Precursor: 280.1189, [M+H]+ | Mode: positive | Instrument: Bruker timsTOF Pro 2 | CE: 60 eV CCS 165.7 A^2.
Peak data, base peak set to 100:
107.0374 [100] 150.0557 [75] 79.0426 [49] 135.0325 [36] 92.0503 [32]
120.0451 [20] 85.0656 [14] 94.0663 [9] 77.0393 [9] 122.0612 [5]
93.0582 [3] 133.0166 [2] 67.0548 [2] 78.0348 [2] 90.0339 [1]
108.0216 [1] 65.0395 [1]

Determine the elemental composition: C14H17NO5
functional_groups: carboxylic acid; amide; methoxy; benzene ring
Proposed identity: 2-methoxy-4-(5-methyloxolane-2-amido)benzoic acid
Report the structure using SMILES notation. C1CC(C(=O)Nc2ccc(C(=O)O)c(OC)c2)OC1C
